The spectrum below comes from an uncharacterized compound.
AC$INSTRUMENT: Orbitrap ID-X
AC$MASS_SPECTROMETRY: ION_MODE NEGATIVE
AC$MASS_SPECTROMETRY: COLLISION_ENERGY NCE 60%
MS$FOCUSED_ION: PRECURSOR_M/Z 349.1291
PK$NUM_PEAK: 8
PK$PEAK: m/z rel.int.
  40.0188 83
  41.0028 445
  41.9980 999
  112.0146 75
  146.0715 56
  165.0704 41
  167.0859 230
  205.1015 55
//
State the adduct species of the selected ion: [M-H]-. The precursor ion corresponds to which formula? C19H17N4O3-. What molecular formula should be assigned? C19H18N4O3. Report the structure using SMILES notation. O=C(NCCC(c1ccccc1)c1ccccc1)c1n[nH]c(=O)[nH]c1=O.
